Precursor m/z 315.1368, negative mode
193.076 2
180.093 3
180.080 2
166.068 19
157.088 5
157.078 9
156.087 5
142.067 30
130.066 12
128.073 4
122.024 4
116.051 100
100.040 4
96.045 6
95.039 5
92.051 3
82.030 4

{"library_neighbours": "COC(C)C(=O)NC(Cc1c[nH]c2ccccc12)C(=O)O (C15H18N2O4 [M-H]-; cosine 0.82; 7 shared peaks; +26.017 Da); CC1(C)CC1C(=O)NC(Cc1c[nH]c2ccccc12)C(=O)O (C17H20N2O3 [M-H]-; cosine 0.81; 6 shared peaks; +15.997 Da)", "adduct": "[M-H]-", "neutral_mass": "316.1423", "formula": "C17H20N2O4", "fragments": "157.078 C10H9N2-; 142.067 C10H8N-; 130.066 C9H8N-; 122.024 C6H4NO2-; 116.051 C8H6N-; 96.045 C5H6NO-; 95.039 C5H5NO-; 82.030 C4H4NO-", "smiles": "CCOC1CC1C(=O)NC(Cc1c[nH]c2ccccc12)C(=O)O", "instrument": "Bruker timsTOF Pro 2", "collision_energy": "60 eV", "ccs": "175.0"}
